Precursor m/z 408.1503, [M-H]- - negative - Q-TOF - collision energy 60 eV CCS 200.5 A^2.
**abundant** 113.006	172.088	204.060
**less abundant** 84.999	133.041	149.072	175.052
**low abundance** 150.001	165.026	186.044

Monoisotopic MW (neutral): 409.1572
What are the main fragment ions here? 204.060 C10H10N3S-, 175.052 C9H7N2O2-, 172.088 C10H10N3-, 149.072 C8H9N2O-, 133.041 C7H5N2O-
What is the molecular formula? C21H23N5O2S
Anyone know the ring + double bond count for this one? 13
Functional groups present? amide, thioether, benzene ring
Q: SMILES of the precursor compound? c1cccc(Cn2c(C)nnc2SC(C)C(=O)Nc2ccc(NC(C)=O)cc2)c1
